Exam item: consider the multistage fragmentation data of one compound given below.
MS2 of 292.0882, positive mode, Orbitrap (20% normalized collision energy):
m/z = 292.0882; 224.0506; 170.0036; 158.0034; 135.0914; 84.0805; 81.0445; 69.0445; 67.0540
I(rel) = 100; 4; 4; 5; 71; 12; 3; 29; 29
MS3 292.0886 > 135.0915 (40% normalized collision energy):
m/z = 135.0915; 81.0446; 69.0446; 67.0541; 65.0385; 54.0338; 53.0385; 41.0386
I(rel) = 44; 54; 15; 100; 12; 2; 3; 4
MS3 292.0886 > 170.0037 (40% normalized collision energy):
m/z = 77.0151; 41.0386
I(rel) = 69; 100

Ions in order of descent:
C11H19ClN3O2S+ -(C3H8ClNO2S)-> C8H11N2+
C11H19ClN3O2S+ -(C7H10N2)-> C4H9ClNO2S+
1. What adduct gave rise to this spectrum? [M+H]+
2. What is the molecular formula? C11H18ClN3O2S
3. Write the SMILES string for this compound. O=S(=O)(CCCCl)NC1CC(Cn2cccn2)C1
